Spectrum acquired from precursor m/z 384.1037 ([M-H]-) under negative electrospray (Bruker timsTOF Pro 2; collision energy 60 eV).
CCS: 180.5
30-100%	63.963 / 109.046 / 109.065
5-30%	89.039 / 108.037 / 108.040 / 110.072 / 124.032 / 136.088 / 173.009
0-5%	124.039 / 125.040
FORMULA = C16H20FN3O5S
SMILES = COCCn1nc(C)c(NS(=O)(=O)c2cc(F)c(C)c(C(=O)O)c2)c1C
